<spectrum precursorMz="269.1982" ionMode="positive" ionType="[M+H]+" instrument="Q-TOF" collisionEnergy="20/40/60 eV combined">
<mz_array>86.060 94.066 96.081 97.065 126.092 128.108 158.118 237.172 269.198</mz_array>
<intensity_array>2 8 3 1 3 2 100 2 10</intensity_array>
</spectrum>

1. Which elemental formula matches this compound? C13H24N4O2
2. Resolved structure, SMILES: CCCn1ncnc1CN1CC(OC)CC1COC
